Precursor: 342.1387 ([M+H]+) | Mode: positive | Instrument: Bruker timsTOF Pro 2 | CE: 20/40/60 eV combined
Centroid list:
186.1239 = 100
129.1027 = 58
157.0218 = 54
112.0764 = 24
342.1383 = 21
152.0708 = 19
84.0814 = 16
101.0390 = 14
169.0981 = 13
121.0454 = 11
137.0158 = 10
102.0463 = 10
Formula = C16H21ClFN3O2
Name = 1-(2-{[1-(3-chloro-4-fluorophenyl)ethyl]amino}acetyl)piperidine-3-carboxamide
Smiles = CC(NCC(=O)N1CCCC(C(N)=O)C1)c1ccc(F)c(Cl)c1
